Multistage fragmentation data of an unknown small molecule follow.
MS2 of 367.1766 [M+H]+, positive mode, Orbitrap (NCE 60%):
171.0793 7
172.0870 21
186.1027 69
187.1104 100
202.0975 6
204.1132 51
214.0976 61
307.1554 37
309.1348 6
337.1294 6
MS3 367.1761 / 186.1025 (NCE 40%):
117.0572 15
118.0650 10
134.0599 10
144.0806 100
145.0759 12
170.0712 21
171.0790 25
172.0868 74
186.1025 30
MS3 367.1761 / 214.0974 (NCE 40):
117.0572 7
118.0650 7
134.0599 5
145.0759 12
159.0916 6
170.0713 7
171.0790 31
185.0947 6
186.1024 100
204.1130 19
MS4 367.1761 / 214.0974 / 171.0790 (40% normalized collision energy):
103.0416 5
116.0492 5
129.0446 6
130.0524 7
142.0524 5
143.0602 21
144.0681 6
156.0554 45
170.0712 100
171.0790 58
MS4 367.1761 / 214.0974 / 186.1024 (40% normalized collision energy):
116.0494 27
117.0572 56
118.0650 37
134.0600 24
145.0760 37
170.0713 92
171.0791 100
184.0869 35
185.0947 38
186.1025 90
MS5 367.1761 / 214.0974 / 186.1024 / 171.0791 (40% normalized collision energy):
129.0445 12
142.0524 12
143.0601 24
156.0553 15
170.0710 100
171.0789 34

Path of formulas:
C20H23N4O3+, minus C9H11NO3 gives C11H12N3+
C20H23N4O3+, minus C8H11NO2 gives C12H12N3O+, minus C2H3O gives C10H9N3+
C20H23N4O3+, minus C8H11NO2 gives C12H12N3O+, minus CO gives C11H12N3+, minus CH3 gives C10H9N3+
Top-ranked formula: C20H22N4O3. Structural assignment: COc1ccc(OC)c(NC(=O)c2c3c(nc4c2c(C)nn4C)CCC3)c1. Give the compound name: N-(2,5-dimethoxyphenyl)-1,3-dimethyl-1,5,6,7-tetrahydrocyclopenta[b]pyrazolo[4,3-e]pyridine-4-carboxamide.
